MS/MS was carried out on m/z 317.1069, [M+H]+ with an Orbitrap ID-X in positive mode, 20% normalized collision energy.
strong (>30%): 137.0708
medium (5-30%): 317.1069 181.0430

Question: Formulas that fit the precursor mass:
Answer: C15H16N4O2S (+0.7 ppm), C10H19F2N2O5P (-1.1 ppm), C14H18ClFN2O3 (+2.0 ppm), C10H17ClN8S (+3.4 ppm), C10H16F4N4OS (+4.8 ppm); 29 CHNOPSFCl formulas within 5 ppm
Question: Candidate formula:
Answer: C15H16N4O2S
Question: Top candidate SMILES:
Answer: c1(Cn2cnc3sc(C)c(C)c3c2=O)cnc(OC)nc1C
